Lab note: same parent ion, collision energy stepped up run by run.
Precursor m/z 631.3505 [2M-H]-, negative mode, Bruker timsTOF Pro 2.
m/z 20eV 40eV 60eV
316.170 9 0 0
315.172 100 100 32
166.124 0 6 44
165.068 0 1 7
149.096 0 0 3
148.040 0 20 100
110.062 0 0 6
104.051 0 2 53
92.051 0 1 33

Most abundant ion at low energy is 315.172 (C18H23N2O3-); at high energy it is 148.040 (C8H6NO2-).
Based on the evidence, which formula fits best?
C18H24N2O3
What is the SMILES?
CC(C)=CC1C(C(=O)NC(Cc2ccncc2)C(=O)O)C1(C)C
